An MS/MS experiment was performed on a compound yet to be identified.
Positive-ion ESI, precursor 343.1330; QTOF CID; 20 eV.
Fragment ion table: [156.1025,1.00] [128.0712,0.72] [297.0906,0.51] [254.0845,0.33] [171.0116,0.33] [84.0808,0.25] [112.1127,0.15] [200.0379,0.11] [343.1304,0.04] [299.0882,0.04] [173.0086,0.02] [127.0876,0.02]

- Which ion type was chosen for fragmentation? [M+H]+
- MolecularFormula: C15H22N2O5S
- SMILES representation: CCOC(=O)N1CCC(NS(=O)(=O)c2ccc(OC)cc2)CC1
- What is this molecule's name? ethyl 4-(4-methoxybenzenesulfonamido)piperidine-1-carboxylate
